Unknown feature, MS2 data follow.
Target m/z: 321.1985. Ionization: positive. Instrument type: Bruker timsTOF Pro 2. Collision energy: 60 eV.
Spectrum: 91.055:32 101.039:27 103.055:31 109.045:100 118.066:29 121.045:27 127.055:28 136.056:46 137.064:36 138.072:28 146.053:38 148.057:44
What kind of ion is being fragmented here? [M+H]+
Formula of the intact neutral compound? C18H25FN2O2
Compound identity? N-[(1-ethylcyclobutyl)methyl]-2-(3-fluorophenyl)morpholine-4-carboxamide
Can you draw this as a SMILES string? Fc1cccc(C2CN(C(=O)NCC3(CC)CCC3)CCO2)c1
